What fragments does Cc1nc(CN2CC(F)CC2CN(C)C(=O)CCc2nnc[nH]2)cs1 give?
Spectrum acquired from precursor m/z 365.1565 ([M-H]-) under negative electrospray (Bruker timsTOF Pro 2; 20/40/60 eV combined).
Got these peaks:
- high, over 30%: 94.0416 122.0370 365.1579
- mid, 5 to 30%: 153.0786 345.1514
CCS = 183.7
